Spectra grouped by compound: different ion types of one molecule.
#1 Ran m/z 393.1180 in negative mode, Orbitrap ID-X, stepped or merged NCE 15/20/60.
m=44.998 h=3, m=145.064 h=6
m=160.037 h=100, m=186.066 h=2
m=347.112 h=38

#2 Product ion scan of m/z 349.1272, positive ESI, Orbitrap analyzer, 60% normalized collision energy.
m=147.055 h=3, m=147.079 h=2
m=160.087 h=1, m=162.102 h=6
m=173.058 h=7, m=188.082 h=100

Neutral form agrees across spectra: 348.1198 from 393.1180 as [M+HCOO]-, 348.1199 from 349.1272 as [M+H]+.
1. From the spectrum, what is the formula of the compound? C17H15F3N4O
2. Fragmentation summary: from the [M+HCOO]- precursor, 347.112 C17H14F3N4O-
3. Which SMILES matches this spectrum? Cc1nc2cc(NC(=O)Nc3cccc(C(F)(F)F)c3)ccc2n1C
